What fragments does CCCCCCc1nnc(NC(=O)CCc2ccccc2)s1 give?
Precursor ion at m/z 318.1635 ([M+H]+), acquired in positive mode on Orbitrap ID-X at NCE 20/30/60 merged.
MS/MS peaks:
43.0289:2 75.0008:27 91.0539:2[C7H7+] 95.0852:3 105.0696:11[C8H9+] 115.0196:2[C3H5N3S+] 186.1059:100[C8H16N3S+] 318.1642:51
